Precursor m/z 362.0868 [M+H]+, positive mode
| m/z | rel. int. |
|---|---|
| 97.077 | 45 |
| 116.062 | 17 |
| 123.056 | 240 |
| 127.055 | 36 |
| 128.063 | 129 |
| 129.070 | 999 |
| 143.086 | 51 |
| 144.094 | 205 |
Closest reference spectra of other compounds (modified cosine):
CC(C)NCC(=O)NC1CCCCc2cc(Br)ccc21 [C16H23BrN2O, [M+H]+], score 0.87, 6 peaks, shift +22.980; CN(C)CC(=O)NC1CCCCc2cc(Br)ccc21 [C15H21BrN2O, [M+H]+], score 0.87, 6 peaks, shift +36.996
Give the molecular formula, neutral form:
C17H20BrN3O
Present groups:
amide, benzene ring, pyrazole, aryl bromide
What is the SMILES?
Cc1c(C(=O)NC2CCCCc3cc(Br)ccc32)cnn1C
Identify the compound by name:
N-{2-bromo-6,7,8,9-tetrahydro-5H-benzo[7]annulen-5-yl}-1,5-dimethyl-1H-pyrazole-4-carboxamide
Which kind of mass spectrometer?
Bruker timsTOF Pro 2
Which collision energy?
60 eV
CCS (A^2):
179.8
